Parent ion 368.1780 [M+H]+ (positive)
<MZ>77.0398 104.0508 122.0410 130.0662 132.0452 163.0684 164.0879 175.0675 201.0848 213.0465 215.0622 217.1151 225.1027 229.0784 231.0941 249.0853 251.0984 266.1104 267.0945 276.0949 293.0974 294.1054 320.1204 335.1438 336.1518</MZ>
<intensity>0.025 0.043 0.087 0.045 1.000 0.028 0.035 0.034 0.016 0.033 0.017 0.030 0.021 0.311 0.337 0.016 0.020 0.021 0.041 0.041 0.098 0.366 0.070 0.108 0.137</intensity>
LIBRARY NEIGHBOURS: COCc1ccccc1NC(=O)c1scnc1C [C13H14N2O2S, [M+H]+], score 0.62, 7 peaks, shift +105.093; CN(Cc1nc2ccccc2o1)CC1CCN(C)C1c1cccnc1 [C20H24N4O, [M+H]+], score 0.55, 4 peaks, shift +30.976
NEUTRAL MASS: 367.1696
FORMULA: C21H22FN3O2
FRAGMENTS: 336.1518 C20H19FN3O+, 335.1438 C20H18FN3O+, 294.1054 C17H13FN3O+, 231.0941 C13H12FN2O+, 229.0784 C13H10FN2O+
RDBE: 12
NAME: 1-(4-fluorophenyl)-N-[3-(methoxymethyl)phenyl]-5-(propan-2-yl)-1H-pyrazole-4-carboxamide
SMILES: COCc1cccc(NC(=O)c2cnn(-c3ccc(F)cc3)c2C(C)C)c1
INSTRUMENT: Bruker timsTOF Pro 2
COLLISION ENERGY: 40 eV
CCS: 282.3
